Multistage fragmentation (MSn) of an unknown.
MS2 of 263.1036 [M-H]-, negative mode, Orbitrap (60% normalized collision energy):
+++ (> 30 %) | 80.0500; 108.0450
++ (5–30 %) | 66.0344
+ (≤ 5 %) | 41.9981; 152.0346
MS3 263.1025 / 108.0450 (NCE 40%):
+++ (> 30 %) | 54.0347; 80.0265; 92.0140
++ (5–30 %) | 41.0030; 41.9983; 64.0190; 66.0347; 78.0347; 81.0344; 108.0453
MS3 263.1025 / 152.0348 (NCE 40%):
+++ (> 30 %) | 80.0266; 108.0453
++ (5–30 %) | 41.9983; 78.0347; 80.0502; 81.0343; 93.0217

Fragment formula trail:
C13H15N2O4-, minus C7H9NO3 gives C6H6NO-
Formula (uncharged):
C13H16N2O4
Candidate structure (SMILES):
Cn1ccc(C(=O)N2CCCC(C(=O)O)C2)cc1=O
